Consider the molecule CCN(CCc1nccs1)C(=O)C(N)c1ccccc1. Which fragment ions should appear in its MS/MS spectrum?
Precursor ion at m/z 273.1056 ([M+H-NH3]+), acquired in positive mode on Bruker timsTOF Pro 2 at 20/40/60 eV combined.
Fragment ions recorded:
MZ	91.0547	100.0217	112.0220	117.0573	118.0652	132.0447	145.0527	146.0602	146.0973	155.0648	174.0386	174.0919	188.0519	245.1114	247.1074	273.1062
RelativeIntensity	0.567	0.158	0.801	0.035	0.087	0.021	0.027	0.093	0.177	0.242	0.048	0.462	0.064	1.000	0.075	0.803
ion	C7H7+	C4H6NS+	C5H6NS+	C8H7N+	C8H8N+	C8H6NO+	C9H7NO+	C9H8NO+	C10H12N+	C7H11N2S+	-	C11H12NO+	-	C14H17N2S+	-	C15H17N2OS+
Collision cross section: 157.8
